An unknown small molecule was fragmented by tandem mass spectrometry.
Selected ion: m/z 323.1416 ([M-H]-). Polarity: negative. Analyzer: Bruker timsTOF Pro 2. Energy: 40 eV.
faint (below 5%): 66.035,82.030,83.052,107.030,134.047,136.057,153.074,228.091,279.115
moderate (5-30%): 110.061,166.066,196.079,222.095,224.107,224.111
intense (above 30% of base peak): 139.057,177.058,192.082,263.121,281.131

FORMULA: C16H21FN2O4
SMILES: COCc1cc(CNC(=O)C2CC(O)CN2C(C)=O)ccc1F
